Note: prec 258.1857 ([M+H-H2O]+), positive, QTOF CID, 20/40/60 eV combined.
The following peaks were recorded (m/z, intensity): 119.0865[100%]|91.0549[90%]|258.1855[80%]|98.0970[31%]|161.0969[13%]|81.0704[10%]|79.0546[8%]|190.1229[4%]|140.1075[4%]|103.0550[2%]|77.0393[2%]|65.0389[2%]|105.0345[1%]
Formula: C17H25NO2
Please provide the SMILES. CC(C)(CC(=O)NCC1CCCC1O)c1ccccc1
